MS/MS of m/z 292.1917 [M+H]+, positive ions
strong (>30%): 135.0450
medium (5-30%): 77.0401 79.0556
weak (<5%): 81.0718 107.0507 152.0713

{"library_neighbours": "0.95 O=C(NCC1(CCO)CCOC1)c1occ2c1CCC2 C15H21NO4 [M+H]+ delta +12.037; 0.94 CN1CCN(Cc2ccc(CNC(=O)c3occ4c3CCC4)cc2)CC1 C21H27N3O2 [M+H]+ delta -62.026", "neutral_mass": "291.1834", "formula": "C17H25NO3", "precursor_ion": "C17H26NO3+", "fragments": "135.0450 C8H7O2+; 79.0556 C6H7+; 77.0401 C6H5+", "groups": "amide, methoxy, furan", "name": "N-[(4-methoxy-1-methylcyclohexyl)methyl]-4H,5H,6H-cyclopenta[c]furan-1-carboxamide", "smiles": "CC1(CNC(=O)c2occ3c2CCC3)CCC(OC)CC1", "instrument": "Bruker timsTOF Pro 2", "collision_energy": "60 eV", "ccs": "170.6"}
